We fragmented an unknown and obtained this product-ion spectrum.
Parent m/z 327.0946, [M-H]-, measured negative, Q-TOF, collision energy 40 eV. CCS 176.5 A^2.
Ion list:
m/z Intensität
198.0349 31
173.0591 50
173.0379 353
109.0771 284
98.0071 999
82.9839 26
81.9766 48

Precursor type [M-H]-; M(neutral) = 327.0946 + 1.0073 = 328.1019 Da.
Mass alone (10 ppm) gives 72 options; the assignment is C13H20N4O2S2, error -2.7 ppm, RDBE 6.
MS2 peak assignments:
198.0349 C7H8N3O2S-, loss of C6H11NS
173.0379 C6H9N2O2S-, loss of C7H10N2S
109.0771 C6H9N2-, loss of C7H10N2O2S2
98.0071 C4H4NS-, loss of C9H15N3O2S
81.9766 C3NS-, loss of C10H19N3O2S
Here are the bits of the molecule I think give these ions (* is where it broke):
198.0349 *C(*)NS(=O)(=O)c1cnn(C(C)C)c1
173.0379 *S(=O)(=O)c1cnn(C(C)C)c1
109.0771 *c1cnn(C(C)C)c1
98.0071 *c1ncc(C)s1
Taken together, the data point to N-[1-(5-methyl-1,3-thiazol-2-yl)propyl]-1-(propan-2-yl)-1H-pyrazole-4-sulfonamide (C13H20N4O2S2; CCC(NS(=O)(=O)c1cnn(C(C)C)c1)c1ncc(C)s1).
